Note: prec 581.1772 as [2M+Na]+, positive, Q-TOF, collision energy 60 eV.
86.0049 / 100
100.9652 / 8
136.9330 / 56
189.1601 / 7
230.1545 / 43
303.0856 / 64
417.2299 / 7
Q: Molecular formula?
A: C14H17NO3S
Q: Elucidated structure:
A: C(CC(=O)N1CCC(C)Sc2ccccc21)C(=O)O
